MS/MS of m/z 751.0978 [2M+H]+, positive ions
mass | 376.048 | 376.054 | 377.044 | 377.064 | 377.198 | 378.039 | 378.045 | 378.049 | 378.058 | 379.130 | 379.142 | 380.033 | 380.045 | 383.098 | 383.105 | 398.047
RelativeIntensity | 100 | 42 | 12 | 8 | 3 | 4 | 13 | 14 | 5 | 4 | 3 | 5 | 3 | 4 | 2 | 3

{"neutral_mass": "375.0444", "formula": "C17H14ClN3O3S", "instrument": "Bruker timsTOF Pro 2", "collision_energy": "20 eV"}
